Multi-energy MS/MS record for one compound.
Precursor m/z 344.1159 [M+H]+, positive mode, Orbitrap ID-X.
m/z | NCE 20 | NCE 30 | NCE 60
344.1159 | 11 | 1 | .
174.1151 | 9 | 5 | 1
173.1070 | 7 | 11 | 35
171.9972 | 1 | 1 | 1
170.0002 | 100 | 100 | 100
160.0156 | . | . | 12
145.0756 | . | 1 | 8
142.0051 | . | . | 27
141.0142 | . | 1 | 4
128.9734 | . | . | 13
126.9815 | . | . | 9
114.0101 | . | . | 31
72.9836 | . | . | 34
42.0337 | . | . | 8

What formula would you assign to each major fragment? 173.1070 C11H13N2+, 170.0002 C7H5ClNO2+, 142.0051 C6H5ClNO+, 114.0101 C5H5ClN+. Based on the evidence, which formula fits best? C18H18ClN3O2. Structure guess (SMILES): C1CN(C2CC2)c2ccccc2N1C(=O)c1cnc(OC)c(Cl)c1.
